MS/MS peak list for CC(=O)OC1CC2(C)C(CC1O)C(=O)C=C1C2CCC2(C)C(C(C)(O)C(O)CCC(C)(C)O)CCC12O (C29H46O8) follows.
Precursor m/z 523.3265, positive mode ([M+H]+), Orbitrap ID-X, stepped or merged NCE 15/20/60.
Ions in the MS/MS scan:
```text
  69.0695	52% C5H9+
  81.0695	46% C6H9+
  107.0851	30% C8H11+
  123.0800	30% C8H11O+
  173.0957	33% C12H13O+
  345.2062	39% C21H29O4+
  353.2110	30% C23H29O3+
  409.2737	39% C27H37O3+
  413.2324	100% C25H33O5+
  427.2845	58% C27H39O4+
  469.2946	32% C29H41O5+
  487.3052	74% C29H43O6+
```
